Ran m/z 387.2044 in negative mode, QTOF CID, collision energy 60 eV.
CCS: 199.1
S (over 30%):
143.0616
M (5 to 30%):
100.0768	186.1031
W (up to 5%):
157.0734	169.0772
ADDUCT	[M+HCOO]-
NEUTRAL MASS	342.2056
PRECURSOR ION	C20H27N4O4-
FRAGMENTS	186.1031 C11H12N3-, 143.0616 C9H7N2-, 100.0768 C5H10NO-
FORMULA	C19H26N4O2
SMILES	CC(C)(C)C(=O)NCCC(=O)NCCNc1ccc2ccccc2n1
